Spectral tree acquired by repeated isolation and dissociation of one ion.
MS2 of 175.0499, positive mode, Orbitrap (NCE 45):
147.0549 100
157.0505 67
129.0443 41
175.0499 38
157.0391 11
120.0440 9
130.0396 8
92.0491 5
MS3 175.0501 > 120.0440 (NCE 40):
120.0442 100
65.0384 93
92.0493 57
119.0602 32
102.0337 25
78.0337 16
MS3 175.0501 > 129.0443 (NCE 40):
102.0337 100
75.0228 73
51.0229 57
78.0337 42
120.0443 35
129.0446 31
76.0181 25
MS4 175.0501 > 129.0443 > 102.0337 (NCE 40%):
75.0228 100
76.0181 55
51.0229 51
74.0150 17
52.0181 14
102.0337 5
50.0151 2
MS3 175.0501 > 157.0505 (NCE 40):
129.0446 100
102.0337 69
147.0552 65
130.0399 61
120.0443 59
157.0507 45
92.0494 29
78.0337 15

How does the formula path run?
C9H7N2O2+ -(C2HNO)-> C7H6NO+
C9H7N2O2+ -(CH2O2)-> C8H5N2+ -(CHN)-> C7H4N+
adduct: [M+H]+
formula: C9H6N2O2
smiles: O=C(O)c1cccc2nccnc12
name: quinoxaline-5-carboxylic acid
